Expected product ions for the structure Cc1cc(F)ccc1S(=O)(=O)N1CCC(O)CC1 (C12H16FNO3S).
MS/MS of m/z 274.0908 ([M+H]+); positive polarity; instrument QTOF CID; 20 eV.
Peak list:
m/z	norm. int.
173.007	100
274.092	89
202.034	88
256.080	65
109.045	36
84.081	24
101.084	21
100.076	18
CCS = 154.7
